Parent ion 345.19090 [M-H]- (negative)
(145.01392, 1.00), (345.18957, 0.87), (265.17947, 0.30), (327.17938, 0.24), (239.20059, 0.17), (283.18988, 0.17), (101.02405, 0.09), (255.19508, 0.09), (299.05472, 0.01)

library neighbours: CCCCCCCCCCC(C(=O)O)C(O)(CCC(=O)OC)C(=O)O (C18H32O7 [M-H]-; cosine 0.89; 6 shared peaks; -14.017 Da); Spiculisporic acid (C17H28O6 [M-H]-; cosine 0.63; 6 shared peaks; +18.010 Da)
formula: C17H30O7
fragments: 327.17938 C17H27O6-, 283.18988 C16H27O4-, 265.17947 C16H25O3-, 255.19508 C15H27O3-, 239.20059 C15H27O2-, 145.01392 C5H5O5-, 101.02405 C4H5O3-
class: Carboxylic acids and derivatives / Tricarboxylic acids and derivatives
name: (3S,4S)-3-hydroxytetradecane-1,3,4-tricarboxylic acid
smiles: CCCCCCCCCCC(C(=O)O)C(O)(CCC(=O)O)C(=O)O
reported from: Artemisia granatensis
instrument: Orbitrap ID-X
collision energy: NCE 20%
